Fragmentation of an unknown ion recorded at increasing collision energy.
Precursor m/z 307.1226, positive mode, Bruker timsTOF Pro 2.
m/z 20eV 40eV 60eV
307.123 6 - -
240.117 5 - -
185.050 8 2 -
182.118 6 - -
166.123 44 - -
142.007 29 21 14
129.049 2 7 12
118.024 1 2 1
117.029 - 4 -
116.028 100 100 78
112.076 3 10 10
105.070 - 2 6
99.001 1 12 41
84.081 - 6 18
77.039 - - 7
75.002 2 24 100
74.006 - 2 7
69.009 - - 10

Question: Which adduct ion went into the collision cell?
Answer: [M+H]+
Question: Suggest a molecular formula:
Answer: C14H18N4O2S
Question: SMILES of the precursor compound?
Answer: Cc1nnc(NC(=O)NCCOc2c(C)cccc2C)s1
